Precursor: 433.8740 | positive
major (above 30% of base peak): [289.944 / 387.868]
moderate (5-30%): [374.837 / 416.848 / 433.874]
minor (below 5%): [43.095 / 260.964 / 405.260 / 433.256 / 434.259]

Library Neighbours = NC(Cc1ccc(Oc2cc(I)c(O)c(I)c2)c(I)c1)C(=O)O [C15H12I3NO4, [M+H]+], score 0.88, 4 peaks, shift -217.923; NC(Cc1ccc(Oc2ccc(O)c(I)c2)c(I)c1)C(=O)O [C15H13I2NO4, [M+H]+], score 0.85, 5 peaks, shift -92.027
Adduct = [M+H]+
Formula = C9H9I2NO3
Neutral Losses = H3N (ammonia) to 416.848, CH2O2 (formic acid (or H2O + CO)) to 387.868
Class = Organic acids and derivatives > Carboxylic acids and derivatives
Name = 3,5-Diiodo-L-tyrosine
Smiles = NC(Cc1cc(I)c(O)c(I)c1)C(=O)O
Instrument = Orbitrap ID-X
Collision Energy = NCE 20%
